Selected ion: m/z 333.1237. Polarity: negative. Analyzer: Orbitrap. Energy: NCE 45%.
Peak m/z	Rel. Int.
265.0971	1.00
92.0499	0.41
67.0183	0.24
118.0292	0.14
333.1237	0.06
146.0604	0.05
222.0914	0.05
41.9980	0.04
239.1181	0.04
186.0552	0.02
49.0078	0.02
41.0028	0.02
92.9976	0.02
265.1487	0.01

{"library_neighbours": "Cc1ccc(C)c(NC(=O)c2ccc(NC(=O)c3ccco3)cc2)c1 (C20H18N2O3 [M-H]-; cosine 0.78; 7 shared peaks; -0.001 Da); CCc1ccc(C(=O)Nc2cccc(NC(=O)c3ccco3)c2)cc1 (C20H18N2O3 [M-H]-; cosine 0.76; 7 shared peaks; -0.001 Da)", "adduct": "[M-H]-", "neutral_mass": "334.1317", "candidate_formulas": "C14H19N6O2P (+0.8 ppm), C20H18N2O3 (-2.3 ppm), C9H20F2N4O7 (+2.9 ppm), C12H20ClFN6O2 (-3.2 ppm); 31 CHNOPSFCl formulas within 5 ppm", "formula": "C20H18N2O3", "diagnostic_ions": "41.9980 = cyanate", "rdbe": "13", "smiles": "Cc1cc(C)cc(NC(=O)c2ccc(NC(=O)c3ccco3)cc2)c1"}
